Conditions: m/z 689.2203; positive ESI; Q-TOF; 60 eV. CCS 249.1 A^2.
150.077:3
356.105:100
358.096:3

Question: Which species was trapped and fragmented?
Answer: [2M+Na]+
Question: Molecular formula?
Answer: C16H19N3O3S
